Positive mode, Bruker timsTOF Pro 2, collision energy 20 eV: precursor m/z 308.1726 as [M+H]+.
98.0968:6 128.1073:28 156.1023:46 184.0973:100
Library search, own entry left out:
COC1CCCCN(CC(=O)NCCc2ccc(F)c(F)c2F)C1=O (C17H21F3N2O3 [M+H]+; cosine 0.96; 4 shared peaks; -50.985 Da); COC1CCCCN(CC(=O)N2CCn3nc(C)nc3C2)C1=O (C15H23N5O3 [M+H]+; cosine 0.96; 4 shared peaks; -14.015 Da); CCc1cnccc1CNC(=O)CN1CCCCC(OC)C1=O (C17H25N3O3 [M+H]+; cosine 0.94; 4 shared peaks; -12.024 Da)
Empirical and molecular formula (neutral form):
C14H21N5O3
From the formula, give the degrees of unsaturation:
7
2D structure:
COC1CCCCN(CC(=O)N2CCn3ncnc3C2)C1=O
